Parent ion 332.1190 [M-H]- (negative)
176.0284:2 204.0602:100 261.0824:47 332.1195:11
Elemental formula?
C15H19N5O2S
Can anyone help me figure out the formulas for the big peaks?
261.0824 C12H13N4OS-, 204.0602 C10H10N3S-
Please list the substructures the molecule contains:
amide; imide; urea; thioether; benzene ring
Top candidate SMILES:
CCNC(=O)NC(=O)CSc1nnc(-c2ccccc2)n1CC
Library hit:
3-ethyl-1-{2-[(4-ethyl-5-phenyl-4H-1,2,4-triazol-3-yl)sulfanyl]acetyl}urea
MS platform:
Bruker timsTOF Pro 2
Which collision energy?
20 eV
Collision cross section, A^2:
178.2
